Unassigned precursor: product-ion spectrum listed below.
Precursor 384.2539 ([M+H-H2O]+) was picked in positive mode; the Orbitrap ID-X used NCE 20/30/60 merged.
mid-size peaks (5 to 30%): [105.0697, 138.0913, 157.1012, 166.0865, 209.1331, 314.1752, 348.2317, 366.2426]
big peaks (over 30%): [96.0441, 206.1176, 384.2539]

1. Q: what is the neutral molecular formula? C24H35NO4
2. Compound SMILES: CC1=CC2C=C(C)CCC(O)C(O)C=CC(=O)C23C(=O)NC(CC(C)C)C3C1C
3. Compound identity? Aspochalasin D
